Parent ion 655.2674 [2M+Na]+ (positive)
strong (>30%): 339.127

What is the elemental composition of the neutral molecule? C15H19F3N2O2. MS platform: Bruker timsTOF Pro 2. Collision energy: stepped 20/40 eV. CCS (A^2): 240.7.
